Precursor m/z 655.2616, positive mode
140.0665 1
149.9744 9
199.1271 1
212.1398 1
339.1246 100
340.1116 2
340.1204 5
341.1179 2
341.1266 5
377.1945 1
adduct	[2M+Na]+
formula	C16H20N4OS
smiles	CC1(C)CCN(C(=O)Nc2nncs2)CC1c1ccccc1
instrument	Bruker timsTOF Pro 2
collision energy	stepped 20/40/60 eV
ccs	261.4
